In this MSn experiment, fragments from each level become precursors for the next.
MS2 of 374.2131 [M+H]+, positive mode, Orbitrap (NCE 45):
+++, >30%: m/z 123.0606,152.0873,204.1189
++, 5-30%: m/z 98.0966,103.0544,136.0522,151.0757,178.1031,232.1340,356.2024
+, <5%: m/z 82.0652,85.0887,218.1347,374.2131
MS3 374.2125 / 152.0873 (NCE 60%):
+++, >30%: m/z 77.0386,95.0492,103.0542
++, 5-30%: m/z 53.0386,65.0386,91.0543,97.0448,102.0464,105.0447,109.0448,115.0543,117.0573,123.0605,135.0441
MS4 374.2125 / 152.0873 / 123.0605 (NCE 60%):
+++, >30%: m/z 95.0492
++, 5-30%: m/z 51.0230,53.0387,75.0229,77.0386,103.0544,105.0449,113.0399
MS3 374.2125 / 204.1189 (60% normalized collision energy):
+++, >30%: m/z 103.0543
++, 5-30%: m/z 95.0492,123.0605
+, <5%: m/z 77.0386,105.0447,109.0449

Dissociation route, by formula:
C22H29FNO3+, minus C13H18O3 gives C9H11FN+, minus CH3N gives C8H8F+
C22H29FNO3+, minus C9H14O3 gives C13H15FN+
Anyone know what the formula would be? C22H28FNO3. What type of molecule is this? Benzenoids > Benzene and substituted derivatives > Methoxybenzenes. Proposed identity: Volinanserin. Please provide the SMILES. COc1cccc(C(O)C2CCN(CCc3ccc(F)cc3)CC2)c1OC.
